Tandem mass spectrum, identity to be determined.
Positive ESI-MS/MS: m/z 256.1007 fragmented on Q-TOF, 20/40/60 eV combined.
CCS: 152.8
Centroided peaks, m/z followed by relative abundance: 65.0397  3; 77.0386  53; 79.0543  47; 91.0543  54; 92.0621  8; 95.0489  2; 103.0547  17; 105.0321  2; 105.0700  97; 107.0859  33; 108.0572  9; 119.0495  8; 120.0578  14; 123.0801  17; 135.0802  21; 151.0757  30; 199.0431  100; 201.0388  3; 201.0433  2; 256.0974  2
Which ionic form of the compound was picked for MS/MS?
[M+H-H2O]+
Formula:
C12H19NO4S
Proposed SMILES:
COc1cc(C)c(C)cc1S(=O)(=O)NCC(C)O
